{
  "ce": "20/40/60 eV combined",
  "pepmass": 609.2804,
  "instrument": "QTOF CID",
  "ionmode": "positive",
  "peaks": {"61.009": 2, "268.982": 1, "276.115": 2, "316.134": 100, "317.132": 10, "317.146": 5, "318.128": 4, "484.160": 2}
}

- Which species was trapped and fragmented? [2M+Na]+
- Proposed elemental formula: C16H23NO2S
- SMILES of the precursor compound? O=S(=O)(CC1CCCCC1)NC1CCc2ccccc21
